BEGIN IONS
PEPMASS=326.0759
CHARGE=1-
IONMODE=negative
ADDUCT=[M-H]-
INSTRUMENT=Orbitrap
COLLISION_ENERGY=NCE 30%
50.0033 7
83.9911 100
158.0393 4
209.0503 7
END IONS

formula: C12H17N5O2S2
fragments: 209.0503 C8H9N4OS-; 158.0393 C5H8N3OS-; 83.9911 C3H2NS-
groups: amide, methoxy
smiles: COCCc1nsc(NC(C)CNC(=O)c2ccsn2)n1
